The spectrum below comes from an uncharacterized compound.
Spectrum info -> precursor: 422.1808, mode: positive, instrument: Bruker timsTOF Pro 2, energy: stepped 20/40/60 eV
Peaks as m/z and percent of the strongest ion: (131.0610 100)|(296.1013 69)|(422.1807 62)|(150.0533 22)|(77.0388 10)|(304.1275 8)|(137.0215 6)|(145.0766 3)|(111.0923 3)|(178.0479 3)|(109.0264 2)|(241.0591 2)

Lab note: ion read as [M+H]+, so M = 422.1808 - 1.0073 = 421.1735 Da.
The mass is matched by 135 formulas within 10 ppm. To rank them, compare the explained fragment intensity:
C17H23F4N5O3 -0.4 ppm, 100%
C16H24N9O3P -1.1 ppm, 100%
C17H24ClN9O2 -1.5 ppm, 100%
C15H28N5O7P +2.1 ppm, 100%
C20H22F3N5O2 +2.3 ppm, 100%
No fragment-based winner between C20H22F3N5O2 and C17H23F4N5O3; C20H22F3N5O2 is assigned (+2.3 ppm, RDBE 11).
Explaining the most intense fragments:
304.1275 C13H17F3N3O2+, loss of C7H6N2
296.1013 C14H13F3N3O+, loss of C6H10N2O
150.0533 C6H7F3N+, loss of C14H16N4O2
77.0388 C6H5+, loss of C14H18F3N5O2; phenyl
Identified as N-(2-cyanoethyl)-N-ethyl-2-[3-(3-phenyl-1,2,4-oxadiazol-5-yl)-3-(trifluoromethyl)pyrrolidin-1-yl]acetamide (C20H22F3N5O2); SMILES: CCN(CCC#N)C(=O)CN1CCC(c2nc(-c3ccccc3)no2)(C(F)(F)F)C1
